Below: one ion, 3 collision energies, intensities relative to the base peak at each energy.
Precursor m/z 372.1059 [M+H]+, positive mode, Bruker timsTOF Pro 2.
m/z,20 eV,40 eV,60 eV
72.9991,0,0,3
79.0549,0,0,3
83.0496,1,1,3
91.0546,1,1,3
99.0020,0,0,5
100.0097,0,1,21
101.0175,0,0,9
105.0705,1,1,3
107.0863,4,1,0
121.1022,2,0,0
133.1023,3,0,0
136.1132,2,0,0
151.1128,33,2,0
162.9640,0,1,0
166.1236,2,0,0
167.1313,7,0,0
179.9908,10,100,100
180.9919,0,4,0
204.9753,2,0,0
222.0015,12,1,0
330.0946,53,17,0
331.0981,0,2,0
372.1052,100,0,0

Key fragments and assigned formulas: 330.0946 C13H20N3O3S2+; 151.1128 C10H15O+; 100.0097 C3H4N2S+. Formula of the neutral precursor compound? C15H21N3O4S2. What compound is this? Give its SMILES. CC(=O)Nc1ncc(S(=O)(=O)NC2C3CCOC3C23CCCC3)s1.
